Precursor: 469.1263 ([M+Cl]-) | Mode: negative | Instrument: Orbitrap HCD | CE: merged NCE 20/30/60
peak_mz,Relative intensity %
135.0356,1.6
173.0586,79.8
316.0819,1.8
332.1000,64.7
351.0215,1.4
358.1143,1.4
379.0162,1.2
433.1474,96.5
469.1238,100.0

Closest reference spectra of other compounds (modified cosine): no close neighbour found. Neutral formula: C21H21F3N4O3. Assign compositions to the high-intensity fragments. 433.1474 C21H20F3N4O3-. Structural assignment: Cc1nc2ccc(NCc3cccc(C(F)(F)F)c3)cc2n(CCNC(=O)CO)c1=O.
